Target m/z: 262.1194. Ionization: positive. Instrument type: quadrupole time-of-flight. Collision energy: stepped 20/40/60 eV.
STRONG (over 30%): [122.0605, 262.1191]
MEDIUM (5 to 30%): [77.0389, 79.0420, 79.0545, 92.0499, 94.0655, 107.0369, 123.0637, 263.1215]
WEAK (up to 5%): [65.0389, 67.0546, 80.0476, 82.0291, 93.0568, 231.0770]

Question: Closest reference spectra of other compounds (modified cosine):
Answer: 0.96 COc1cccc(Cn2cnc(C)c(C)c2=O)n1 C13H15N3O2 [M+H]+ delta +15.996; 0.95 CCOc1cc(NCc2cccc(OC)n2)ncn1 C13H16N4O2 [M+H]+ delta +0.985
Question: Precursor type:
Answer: [M+H]+
Question: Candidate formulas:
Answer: C8H18F3N3OS (-0.6 ppm), C13H15N3O3 (+3.0 ppm), C10H19ClF3NO (+5.4 ppm), C8H16ClN7O (+6.3 ppm), C8H15F4N3O2 (+8.0 ppm); 16 CHNOPSFCl formulas within 10 ppm
Question: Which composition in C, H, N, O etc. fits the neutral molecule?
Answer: C13H15N3O3
Question: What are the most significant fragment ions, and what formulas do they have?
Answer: 122.0605 C7H8NO+, 107.0369 C6H5NO+, 94.0655 C6H8N+, 79.0420 C5H5N+, 77.0389 C6H5+
Question: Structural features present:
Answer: amide, methoxy, pyridine
Question: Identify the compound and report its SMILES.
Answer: COc1cccc(CN(C)C(=O)c2cc(C)no2)n1
